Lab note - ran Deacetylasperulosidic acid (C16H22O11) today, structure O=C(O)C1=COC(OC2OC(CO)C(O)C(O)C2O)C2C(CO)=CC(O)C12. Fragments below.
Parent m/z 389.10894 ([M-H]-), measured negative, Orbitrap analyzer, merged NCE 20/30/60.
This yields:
389.10761 100
59.01335 71
89.02392 38
183.06562 30
165.05516 30
209.04466 27
137.06023 23
139.03960 19
101.02396 19
227.05543 18
71.01335 18
119.03448 16
